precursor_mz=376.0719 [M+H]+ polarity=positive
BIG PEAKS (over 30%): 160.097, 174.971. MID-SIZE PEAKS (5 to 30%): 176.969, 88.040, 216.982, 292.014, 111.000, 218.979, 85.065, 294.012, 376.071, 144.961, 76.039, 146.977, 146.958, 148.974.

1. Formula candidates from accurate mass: C23H9N3O3 (+0.6 ppm), C16H19Cl2NO5 (+1.6 ppm), C10H14ClN9O3S (+4.6 ppm); 150 CHNOPSFCl formulas within 10 ppm
2. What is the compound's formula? C16H19Cl2NO5
3. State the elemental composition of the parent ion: C16H20Cl2NO5+
4. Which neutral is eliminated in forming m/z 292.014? C5H8O
5. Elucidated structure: O=C(O)CN(C(=O)CCOc1ccc(Cl)cc1Cl)C1CCOCC1
6. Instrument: Bruker timsTOF Pro 2
7. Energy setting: 20/40/60 eV combined
8. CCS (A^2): 187.6
